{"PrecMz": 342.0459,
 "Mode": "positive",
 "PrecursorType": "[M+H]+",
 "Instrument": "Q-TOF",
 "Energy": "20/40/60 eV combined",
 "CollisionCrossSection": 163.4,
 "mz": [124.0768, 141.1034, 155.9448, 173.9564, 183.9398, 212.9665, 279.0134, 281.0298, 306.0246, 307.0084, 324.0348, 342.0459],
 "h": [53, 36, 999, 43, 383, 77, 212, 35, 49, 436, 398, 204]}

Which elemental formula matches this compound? C13H16BrN3O3
Elemental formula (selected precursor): C13H17BrN3O3+
Mass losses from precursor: H2O (water) to 324.0348
Structure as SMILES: NC(=O)CC1(O)CCCN(C(=O)c2ncccc2Br)C1
Best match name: 2-[1-(3-bromopyridine-2-carbonyl)-3-hydroxypiperidin-3-yl]acetamide
